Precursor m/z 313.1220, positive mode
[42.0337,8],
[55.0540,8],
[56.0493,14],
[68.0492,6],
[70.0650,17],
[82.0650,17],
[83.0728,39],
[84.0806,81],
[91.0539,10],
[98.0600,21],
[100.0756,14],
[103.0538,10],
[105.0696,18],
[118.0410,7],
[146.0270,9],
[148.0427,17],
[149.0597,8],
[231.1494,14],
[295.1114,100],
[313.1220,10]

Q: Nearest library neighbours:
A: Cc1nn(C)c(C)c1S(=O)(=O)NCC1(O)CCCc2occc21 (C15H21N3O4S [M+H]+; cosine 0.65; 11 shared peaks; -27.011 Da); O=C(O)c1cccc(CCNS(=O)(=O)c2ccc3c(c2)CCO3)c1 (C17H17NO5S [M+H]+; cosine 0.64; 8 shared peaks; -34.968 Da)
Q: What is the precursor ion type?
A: [M+H]+
Q: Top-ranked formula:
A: C14H20N2O4S
Q: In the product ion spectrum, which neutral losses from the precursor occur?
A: H2O (water) to 295.1114
Q: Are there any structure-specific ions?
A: 91.0539 = benzyl/tropylium, 84.0806 = tetrahydropyridinium (piperidine type)
Q: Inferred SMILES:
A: O=C(O)c1cccc(CCNS(=O)(=O)N2CCCCC2)c1
Q: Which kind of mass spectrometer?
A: Orbitrap ID-X
Q: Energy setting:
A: merged NCE 20/30/60
